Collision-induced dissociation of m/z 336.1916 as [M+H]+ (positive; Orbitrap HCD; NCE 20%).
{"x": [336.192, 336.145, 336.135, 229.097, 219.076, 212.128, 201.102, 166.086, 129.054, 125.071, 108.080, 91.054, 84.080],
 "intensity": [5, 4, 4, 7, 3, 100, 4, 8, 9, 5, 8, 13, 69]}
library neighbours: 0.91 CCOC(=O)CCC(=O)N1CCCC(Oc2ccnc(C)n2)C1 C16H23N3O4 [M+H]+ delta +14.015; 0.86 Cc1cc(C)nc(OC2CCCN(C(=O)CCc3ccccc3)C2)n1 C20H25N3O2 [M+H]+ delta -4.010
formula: C17H25N3O4
fragments: 212.128 C11H18NO3+; 166.086 C9H12NO2+; 129.054 C6H9O3+; 108.080 C7H10N+; 84.080 C5H10N+
diagnostic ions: 84.080 = tetrahydropyridinium (piperidine type)
groups: ester; amide; piperidine; pyrimidine
smiles: CCOC(=O)CCC(=O)N1CCCC(Oc2nc(C)cc(C)n2)C1
